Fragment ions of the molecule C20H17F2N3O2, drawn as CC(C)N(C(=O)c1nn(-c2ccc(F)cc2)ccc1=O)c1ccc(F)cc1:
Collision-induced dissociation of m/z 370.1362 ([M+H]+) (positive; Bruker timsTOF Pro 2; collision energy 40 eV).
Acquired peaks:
m/z 95.030; 2 [C6H4F+] / 134.041; 11 / 141.045; 2 / 147.036; 12 / 160.044; 2 [C9H5FN2+] / 161.052; 5 / 189.047; 100 / 217.042; 21 [C11H6FN2O2+] / 310.080; 49 [C17H10F2N3O+].
